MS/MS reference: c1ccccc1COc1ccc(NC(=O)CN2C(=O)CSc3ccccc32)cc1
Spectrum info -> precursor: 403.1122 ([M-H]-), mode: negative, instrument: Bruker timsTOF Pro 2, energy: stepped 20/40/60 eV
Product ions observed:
106.0292 6
107.0367 5
134.0245 66
164.0182 3
312.0569 100
403.1109 9
